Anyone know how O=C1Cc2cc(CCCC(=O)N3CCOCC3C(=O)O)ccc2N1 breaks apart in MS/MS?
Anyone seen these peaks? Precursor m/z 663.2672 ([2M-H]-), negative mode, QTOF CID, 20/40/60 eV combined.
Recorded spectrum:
peak_list <- data.frame(mz_array = c(331.130, 287.140, 218.082, 130.051, 200.072),
  intensity_array = c(1.00, 0.43, 0.36, 0.07, 0.03),
  assignment = c("C17H19N2O5-", "C16H19N2O3-", "C12H12NO3-", "C5H8NO3-", "C12H10NO2-"))
CCS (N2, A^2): 238.9
